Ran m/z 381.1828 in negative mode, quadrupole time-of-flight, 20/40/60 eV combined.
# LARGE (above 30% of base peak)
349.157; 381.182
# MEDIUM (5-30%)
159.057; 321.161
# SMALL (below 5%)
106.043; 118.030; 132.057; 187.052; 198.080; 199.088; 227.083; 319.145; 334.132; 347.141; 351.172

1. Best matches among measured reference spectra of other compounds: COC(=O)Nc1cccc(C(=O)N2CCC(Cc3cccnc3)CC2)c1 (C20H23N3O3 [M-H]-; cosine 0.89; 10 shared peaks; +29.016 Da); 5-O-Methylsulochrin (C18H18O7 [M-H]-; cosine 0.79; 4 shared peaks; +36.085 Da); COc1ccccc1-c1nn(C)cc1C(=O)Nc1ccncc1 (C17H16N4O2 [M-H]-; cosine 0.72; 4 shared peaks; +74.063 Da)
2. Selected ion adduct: [M-H]-
3. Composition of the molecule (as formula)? C22H26N2O4
4. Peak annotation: 349.157 C21H21N2O3-, 321.161 C20H21N2O2-, 159.057 C9H7N2O-
5. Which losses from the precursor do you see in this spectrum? CH4O (methanol) to 349.157
6. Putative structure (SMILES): COC(=O)Nc1cccc(C(=O)N2CCC(Cc3ccc(OC)cc3)CC2)c1
